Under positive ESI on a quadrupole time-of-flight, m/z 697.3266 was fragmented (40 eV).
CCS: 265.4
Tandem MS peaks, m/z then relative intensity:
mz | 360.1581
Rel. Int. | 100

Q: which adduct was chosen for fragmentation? [2M+Na]+
State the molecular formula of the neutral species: C21H23NO3
Identify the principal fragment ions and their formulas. 360.1581 C21H23NNaO3+
